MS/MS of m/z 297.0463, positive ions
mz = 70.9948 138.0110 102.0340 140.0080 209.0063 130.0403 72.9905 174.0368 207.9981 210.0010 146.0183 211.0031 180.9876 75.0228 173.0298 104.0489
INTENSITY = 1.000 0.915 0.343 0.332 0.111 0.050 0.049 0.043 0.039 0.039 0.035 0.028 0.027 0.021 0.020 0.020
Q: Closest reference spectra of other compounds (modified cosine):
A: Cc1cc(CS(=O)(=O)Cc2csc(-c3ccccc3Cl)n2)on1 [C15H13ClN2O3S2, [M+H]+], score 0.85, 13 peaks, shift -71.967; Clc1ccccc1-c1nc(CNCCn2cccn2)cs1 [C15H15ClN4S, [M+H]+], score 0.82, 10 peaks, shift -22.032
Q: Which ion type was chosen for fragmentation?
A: [M+H]+
Q: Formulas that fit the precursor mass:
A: C13H13ClN2O2S (+1.3 ppm), C11H9FN4O3S (+3.7 ppm), C8H14Cl2N6S (+4.2 ppm), C8H13ClF4N2OS (+5.7 ppm); 72 CHNOPSFCl formulas within 10 ppm
Q: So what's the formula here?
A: C13H13ClN2O2S
Q: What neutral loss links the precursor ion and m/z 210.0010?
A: CH10ClNO
Q: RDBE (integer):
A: 8
Q: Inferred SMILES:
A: CON(C)C(=O)Cc1csc(-c2ccccc2Cl)n1
Q: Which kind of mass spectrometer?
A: Bruker timsTOF Pro 2
Q: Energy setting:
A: 60 eV
Q: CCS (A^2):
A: 161.9
